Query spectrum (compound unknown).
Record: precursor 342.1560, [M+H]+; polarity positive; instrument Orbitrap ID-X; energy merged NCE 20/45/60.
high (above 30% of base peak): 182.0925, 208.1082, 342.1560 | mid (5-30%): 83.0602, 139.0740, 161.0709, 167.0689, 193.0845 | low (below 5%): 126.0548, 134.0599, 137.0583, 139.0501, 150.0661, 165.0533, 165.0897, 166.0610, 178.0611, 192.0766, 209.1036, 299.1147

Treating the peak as [M+H]+ leaves a neutral of 342.1560 - 1.0073 = 341.1487 Da.
Candidate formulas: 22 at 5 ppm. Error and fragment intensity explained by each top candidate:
C17H19N5O3 -0.2 ppm, 100%
C12H20ClN9O +2.3 ppm, 99%
C14H20FN5O4 -3.5 ppm, 100%
Equal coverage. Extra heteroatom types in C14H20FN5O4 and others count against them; C17H19N5O3 stands (-0.2 ppm, RDBE 11).
Taking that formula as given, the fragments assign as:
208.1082 C10H14N3O2+, loss of C7H6N2O
182.0925 C8H12N3O2+, loss of C9H8N2O
167.0689 C7H9N3O2+, loss of C10H11N2O
161.0709 C9H9N2O+, loss of C8H11N3O2
139.0740 C6H9N3O+, loss of C11H11N2O2
Conclusion: 2-[4-(4,6-dimethoxypyrimidin-2-yl)piperazin-1-yl]-1,3-benzoxazole, C17H19N5O3, COc1cc(OC)nc(N2CCN(c3nc4ccccc4o3)CC2)n1.
